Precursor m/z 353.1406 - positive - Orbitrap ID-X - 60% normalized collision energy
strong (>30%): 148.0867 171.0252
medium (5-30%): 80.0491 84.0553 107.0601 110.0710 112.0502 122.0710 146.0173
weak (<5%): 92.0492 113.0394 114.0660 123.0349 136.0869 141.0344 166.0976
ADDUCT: [M+H]+
PRECURSOR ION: C16H19F2N4O3+
FORMULA: C16H18F2N4O3
SMILES: COc1ccc(F)c(C(=O)NCC2CCC(c3n[nH]c(C)n3)O2)c1F
